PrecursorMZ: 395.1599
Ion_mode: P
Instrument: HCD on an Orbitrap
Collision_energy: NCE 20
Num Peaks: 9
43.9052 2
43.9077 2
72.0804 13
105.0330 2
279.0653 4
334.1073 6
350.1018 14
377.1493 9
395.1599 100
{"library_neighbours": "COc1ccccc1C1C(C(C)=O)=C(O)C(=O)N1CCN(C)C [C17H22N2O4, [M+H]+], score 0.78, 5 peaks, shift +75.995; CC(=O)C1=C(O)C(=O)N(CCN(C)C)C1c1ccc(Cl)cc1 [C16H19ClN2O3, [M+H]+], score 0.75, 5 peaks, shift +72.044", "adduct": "[M+H]+", "neutral_mass": "394.1529", "formula": "C22H22N2O5", "smiles": "CN(C)CCN1C(=O)C(=O)C(=C(O)c2ccccc2)C1c1ccc2c(c1)OCO2"}
